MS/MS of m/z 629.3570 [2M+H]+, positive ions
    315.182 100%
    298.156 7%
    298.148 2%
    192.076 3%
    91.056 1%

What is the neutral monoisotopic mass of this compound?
314.1743
What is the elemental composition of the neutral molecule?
C17H22N4O2
Which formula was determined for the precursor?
C34H45N8O4+
Resolved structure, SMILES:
Cn1cc(-c2ccoc2C(=O)NC2CCC3(CC2)CC3N)cn1
Library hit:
N-{1-aminospiro[2.5]octan-6-yl}-3-(1-methyl-1H-pyrazol-4-yl)furan-2-carboxamide
MS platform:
Bruker timsTOF Pro 2
CE:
20 eV
CCS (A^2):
269.1
